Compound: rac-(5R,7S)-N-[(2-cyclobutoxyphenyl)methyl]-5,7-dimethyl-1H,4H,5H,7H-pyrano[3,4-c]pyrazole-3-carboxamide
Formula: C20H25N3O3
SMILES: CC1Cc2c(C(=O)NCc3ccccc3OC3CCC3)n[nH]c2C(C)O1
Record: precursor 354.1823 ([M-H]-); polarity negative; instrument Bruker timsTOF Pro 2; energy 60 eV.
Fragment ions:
strong (>30%): 107.062 [C6H7N2-] 93.034 [C6H5O-] 120.046 [C7H6NO-]
medium (5-30%): 118.029 [C7H4NO-] 150.067 [C7H8N3O-]
weak (<5%): 91.019 [C6H3O-] 105.045 [C6H5N2-] 134.048 [C7H6N2O-] 158.059 132.056 [C7H6N3-]
